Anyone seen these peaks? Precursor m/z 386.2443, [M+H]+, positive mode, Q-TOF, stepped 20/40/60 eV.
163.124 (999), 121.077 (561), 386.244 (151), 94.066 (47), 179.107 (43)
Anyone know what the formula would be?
C22H31N3O3
Write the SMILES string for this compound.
O=C(NC1CCCc2cn(C(C)C)nc21)C(C)(C)c1ccc(OC)c(OC)c1
